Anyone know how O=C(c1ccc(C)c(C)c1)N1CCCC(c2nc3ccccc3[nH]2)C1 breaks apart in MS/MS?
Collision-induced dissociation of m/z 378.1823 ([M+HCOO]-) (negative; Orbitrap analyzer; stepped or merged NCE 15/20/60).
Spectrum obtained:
m/z 332.1766[100%] (C21H22N3O-);200.1183[41%] (C12H14N3-);198.1027[3%] (C12H12N3-);183.0918[3%] (C12H11N2-);171.0919[16%] (C11H11N2-);143.0608[3%] (C9H7N2-);131.0606[4%] (C8H7N2-);130.0529[4%] (C8H6N2-);117.0453[3%] (C7H5N2-).
